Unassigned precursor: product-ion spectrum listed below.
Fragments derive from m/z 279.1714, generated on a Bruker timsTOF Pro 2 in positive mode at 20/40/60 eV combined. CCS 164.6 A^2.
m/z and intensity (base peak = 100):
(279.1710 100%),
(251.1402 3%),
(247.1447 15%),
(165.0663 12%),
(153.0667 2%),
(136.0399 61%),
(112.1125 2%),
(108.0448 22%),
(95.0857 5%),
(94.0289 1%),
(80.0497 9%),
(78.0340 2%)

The [M+H]+ assignment implies a neutral mass of 279.1714 - 1.0073 = 278.1641 Da.
13 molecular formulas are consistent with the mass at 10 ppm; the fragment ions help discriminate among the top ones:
C8H22N8OS +1.4 ppm, 72%
C15H22N2O3 +3.9 ppm, 100%
C10H23ClN6O +7.0 ppm, 75%
C15H22N2O3 was retained as the molecular formula: +3.9 ppm, RDBE 6, best fragment agreement.
Fragment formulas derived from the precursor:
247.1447 C14H19N2O2+, loss of methanol (CH4O)
165.0663 C8H9N2O2+, loss of C7H14O
136.0399 C7H6NO2+, loss of C8H17NO
108.0448 C6H6NO+, loss of C9H17NO2
95.0857 C7H11+, loss of C8H12N2O3
80.0497 C5H6N+, loss of C10H17NO3
What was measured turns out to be COCC1(C)CCN(C(=O)c2ncoc2C2CC2)CC1, i.e. C15H22N2O3.
